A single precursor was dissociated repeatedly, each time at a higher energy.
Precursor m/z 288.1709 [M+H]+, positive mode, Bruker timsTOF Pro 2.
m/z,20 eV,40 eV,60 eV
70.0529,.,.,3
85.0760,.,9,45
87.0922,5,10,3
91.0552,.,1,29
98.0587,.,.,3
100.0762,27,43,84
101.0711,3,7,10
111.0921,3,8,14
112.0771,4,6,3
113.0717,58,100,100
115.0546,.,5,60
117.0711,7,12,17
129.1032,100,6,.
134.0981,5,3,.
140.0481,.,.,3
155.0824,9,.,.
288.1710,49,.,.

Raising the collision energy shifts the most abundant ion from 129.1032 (C6H13N2O+) to 113.0717 (C5H9N2O+).
- Give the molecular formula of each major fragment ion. 129.1032 C6H13N2O+; 117.0711 C9H9+; 115.0546 C9H7+; 113.0717 C5H9N2O+; 111.0921 C6H11N2+; 100.0762 C5H10NO+; 91.0552 C7H7+; 85.0760 C4H9N2+
- What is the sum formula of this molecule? C16H21N3O2
- Structure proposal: CN1CCN(C(=O)NC2CC2c2ccccc2)CCC1=O
